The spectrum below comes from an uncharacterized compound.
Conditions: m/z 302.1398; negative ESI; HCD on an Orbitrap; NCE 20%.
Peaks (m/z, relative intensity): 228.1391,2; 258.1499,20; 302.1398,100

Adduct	[M-H]-
Formula	C17H21NO4
Groups	carboxylic acid, amide, benzene ring
Smiles	O=C(NC1(C(=O)O)CCOCC1)c1ccc(C2CCC2)cc1
